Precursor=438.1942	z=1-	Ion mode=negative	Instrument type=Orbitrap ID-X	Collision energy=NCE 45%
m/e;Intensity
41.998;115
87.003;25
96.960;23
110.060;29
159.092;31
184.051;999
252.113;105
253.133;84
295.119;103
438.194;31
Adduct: [M-H]-
Candidate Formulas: C17H27FN9O2P (+1.2 ppm), C26H25N5O2 (+1.5 ppm), C24H30N3O3P (-2.3 ppm), C18H35ClN3O5P (+2.7 ppm); 63 CHNOPSFCl formulas within 5 ppm
Formula: C26H25N5O2
Smiles: C1CC(C(=O)NCCc2c[nH]c3ccccc23)CCN1c1ncnc2c1oc1ccccc12
